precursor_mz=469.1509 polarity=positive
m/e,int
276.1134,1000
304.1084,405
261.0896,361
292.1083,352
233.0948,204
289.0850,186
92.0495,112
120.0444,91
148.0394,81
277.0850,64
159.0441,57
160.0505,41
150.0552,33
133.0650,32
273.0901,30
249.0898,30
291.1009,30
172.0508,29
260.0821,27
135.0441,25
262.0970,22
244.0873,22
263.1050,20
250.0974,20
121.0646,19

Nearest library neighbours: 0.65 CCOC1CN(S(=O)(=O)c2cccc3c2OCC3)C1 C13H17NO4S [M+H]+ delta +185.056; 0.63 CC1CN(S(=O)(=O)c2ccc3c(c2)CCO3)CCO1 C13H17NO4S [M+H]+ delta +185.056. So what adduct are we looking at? [M+H]+. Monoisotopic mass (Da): 468.1434. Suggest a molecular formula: C26H20N4O5. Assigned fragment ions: 304.1084 C18H14N3O2+, 292.1083 C17H14N3O2+, 276.1134 C17H14N3O+, 120.0444 C7H6NO+, 92.0495 C6H6N+. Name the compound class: Pyrimidines and pyrimidine derivatives. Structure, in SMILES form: COc1ccc(-c2cc(=O)n3c4ccccc4n(CC(=O)Nc4ccc5c(c4)OCO5)c3n2)cc1. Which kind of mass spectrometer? Orbitrap ID-X. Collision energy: NCE 60.
